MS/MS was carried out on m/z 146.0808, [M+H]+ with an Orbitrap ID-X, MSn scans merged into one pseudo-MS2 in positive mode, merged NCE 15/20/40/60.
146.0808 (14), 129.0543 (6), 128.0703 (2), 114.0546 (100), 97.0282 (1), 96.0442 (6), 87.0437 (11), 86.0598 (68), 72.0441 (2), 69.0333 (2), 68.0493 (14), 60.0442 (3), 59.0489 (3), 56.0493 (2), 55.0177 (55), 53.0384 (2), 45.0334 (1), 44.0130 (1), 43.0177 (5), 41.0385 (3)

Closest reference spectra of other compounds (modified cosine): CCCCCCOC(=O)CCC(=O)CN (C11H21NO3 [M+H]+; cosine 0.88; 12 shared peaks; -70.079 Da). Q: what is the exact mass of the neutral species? 145.0739. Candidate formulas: C6H11NO3 (-2.5 ppm). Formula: C6H11NO3. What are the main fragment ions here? 114.0546 C5H8NO2+, 87.0437 C4H7O2+, 86.0598 C4H8NO+, 68.0493 C4H6N+, 55.0177 C3H3O+. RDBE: 2. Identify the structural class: Organic acids and derivatives > Carboxylic acids and derivatives > Amino acids, peptides, and analogues. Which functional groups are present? ester; ketone; methoxy; primary amine. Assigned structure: COC(=O)CCC(=O)CN. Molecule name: Methyl aminolevulinate.
